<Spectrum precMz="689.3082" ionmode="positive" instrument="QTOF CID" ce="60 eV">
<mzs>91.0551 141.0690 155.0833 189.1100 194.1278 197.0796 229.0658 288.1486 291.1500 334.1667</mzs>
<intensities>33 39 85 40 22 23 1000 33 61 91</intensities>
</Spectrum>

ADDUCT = [2M+Na]+
NEUTRAL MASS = 333.1590
FORMULA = C19H19N5O
SMILES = CC1(c2ccccc2)CN(C(=O)Cn2nnnc2-c2ccccc2)C1
